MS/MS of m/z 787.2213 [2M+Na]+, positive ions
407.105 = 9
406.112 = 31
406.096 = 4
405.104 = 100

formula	C18H20F2N2O3S
rdbe	9
instrument	Bruker timsTOF Pro 2
collision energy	40 eV
ccs	251.0
